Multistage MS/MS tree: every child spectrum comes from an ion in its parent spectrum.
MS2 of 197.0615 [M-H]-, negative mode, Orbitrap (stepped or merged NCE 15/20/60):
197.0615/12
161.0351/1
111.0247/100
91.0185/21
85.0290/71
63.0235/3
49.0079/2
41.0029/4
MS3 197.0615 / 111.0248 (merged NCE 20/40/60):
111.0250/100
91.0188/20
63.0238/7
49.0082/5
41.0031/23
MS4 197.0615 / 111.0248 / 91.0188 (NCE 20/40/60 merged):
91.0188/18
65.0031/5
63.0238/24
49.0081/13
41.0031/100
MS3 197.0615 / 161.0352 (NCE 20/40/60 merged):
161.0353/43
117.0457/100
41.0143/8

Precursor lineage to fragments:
C10H10FO3-, minus C4H6O2 gives C6H4FO-, minus FH gives C6H3O-
Empirical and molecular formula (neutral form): C10H11FO3
2D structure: C(C)(C)(Oc1ccc(F)cc1)C(=O)O
